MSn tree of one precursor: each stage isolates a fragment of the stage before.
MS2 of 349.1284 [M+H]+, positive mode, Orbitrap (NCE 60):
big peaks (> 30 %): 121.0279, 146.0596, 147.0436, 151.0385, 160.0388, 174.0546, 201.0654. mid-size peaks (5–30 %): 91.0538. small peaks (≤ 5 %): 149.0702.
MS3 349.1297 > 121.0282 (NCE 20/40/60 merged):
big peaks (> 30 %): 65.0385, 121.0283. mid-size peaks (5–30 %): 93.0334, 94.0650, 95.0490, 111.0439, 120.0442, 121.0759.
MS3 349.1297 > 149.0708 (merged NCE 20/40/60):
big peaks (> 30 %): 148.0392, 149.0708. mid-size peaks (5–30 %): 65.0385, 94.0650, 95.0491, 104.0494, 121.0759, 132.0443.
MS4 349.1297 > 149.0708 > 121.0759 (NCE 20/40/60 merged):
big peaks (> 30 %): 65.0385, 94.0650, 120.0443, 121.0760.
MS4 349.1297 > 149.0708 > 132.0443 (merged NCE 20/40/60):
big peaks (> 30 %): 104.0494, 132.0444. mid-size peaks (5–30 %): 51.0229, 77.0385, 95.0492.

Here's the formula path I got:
C19H17N4O3+ -(C12H12N4O)-> C7H5O2+
C19H17N4O3+ -(C11H8N2O2)-> C8H9N2O+ -(CO)-> C7H9N2+
C19H17N4O3+ -(C11H8N2O2)-> C8H9N2O+ -(H3N)-> C8H6NO+
- Top-ranked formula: C19H16N4O3
- Structure, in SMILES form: Cn1cc(Oc2ccccc2C(=O)Nc2ccc3c(c2)CC(=O)N3)cn1
